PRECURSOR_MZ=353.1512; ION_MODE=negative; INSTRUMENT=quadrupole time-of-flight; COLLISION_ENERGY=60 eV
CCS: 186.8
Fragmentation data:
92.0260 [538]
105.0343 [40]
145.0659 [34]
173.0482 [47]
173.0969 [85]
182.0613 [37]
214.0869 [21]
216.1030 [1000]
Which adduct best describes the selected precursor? [M-H]-
Uncharged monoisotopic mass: 354.1580
Annotated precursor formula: C20H21N2O4-
If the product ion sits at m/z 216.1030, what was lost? C7H7NO2
From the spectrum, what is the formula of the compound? C20H22N2O4
Ring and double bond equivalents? 11
Propose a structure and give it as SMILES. O=C(NC1(C(=O)O)CCCCC1)c1cccc(OCc2cccnc2)c1
